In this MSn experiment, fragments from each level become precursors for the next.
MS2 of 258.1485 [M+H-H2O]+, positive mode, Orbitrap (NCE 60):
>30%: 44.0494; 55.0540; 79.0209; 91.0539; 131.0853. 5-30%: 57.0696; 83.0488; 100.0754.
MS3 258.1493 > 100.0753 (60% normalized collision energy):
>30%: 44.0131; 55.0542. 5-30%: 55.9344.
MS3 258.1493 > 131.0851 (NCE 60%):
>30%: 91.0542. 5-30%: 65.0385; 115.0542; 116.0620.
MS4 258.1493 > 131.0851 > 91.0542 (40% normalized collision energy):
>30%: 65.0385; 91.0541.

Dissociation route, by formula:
C16H20NO2+ -(C11H10O)-> C5H10NO+
C16H20NO2+ -(C6H9NO2)-> C10H11+ -(C3H4)-> C7H7+
Q: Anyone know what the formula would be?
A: C16H21NO3
Q: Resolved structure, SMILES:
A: CC(NC(=O)C1CCc2ccccc2C1)C(C)C(=O)O
